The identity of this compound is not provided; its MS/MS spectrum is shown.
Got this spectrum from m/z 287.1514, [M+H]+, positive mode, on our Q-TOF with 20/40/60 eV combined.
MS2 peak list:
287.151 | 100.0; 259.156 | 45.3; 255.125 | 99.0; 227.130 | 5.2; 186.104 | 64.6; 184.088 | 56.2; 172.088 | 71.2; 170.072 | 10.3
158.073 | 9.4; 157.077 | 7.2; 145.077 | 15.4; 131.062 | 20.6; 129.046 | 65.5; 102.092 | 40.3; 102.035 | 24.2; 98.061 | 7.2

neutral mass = 286.1430
precursor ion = C15H19N4O2+
fragments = 255.125 C14H15N4O+; 172.088 C10H10N3+; 129.046 C8H5N2+
neutral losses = CH4O (methanol) to 255.125
formula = C15H18N4O2
rdbe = 9
groups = lactam; methoxy; aniline nitrogen; benzene ring; piperazine
smiles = COCCN1CCN(c2cnc3ccccc3n2)CC1=O
